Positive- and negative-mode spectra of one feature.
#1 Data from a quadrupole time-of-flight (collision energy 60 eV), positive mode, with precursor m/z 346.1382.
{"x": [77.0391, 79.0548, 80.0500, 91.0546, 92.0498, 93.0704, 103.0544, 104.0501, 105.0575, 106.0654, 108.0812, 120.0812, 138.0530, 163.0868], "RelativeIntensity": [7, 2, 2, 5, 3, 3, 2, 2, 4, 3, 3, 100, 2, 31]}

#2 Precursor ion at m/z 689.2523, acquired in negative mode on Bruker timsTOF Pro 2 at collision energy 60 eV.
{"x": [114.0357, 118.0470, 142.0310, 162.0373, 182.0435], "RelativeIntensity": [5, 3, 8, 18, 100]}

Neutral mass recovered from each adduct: 345.1309 from 346.1382 as [M+H]+; 345.1298 from 689.2523 as [2M-H]-.
Assigned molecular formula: C15H18F3N3O3
Write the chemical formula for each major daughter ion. from the [M+H]+ precursor, 163.0868 C9H11N2O+, 120.0812 C8H10N+, 105.0575 C7H7N+, 91.0546 C7H7+, 77.0391 C6H5+
What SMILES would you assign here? Cc1cc(C)c(CNC(=O)N2CC(C(=O)O)C(C(F)(F)F)C2)cn1
